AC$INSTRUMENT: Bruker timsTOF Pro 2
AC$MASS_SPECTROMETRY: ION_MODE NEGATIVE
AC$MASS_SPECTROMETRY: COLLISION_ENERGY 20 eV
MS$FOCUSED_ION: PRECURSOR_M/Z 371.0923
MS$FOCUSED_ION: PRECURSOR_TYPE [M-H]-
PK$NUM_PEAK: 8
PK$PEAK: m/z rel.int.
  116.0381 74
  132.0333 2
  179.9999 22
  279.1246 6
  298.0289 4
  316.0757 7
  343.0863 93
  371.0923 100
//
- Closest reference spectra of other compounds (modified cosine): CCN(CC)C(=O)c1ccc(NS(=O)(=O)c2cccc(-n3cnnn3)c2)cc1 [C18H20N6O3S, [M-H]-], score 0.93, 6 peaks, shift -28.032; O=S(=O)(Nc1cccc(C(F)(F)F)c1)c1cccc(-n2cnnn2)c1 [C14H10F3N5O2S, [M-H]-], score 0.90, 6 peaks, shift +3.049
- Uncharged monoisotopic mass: 372.1005
- Which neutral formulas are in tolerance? C13H14F2N6O5 (+0.5 ppm), C16H16N6O3S (-2.4 ppm), C12H18F6O6 (-3.2 ppm); 144 CHNOPSFCl formulas within 10 ppm
- Formula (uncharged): C16H16N6O3S
- What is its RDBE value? 12
- Report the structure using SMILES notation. CN(C)C(=O)c1ccc(NS(=O)(=O)c2cccc(-n3cnnn3)c2)cc1
